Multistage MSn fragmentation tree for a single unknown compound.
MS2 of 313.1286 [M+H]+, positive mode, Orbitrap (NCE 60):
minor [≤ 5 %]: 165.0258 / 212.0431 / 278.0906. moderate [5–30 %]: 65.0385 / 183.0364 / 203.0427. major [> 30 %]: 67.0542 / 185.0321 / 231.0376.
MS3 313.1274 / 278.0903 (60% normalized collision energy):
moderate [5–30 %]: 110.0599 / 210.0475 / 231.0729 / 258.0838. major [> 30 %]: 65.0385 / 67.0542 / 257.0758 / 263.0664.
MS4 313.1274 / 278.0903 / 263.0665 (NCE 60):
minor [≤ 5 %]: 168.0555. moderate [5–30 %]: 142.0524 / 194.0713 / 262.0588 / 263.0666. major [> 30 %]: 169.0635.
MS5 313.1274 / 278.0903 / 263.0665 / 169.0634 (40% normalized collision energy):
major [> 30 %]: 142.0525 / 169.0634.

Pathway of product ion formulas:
C14H16F3N4O+, minus H5NO gives C14H11F3N3+, minus CH3 gives C13H8F3N3+
{"formula": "C14H15F3N4O", "smiles": "C(=O)(NCC(N)C1CC1)c1cccn2cc(C(F)(F)F)nc12"}
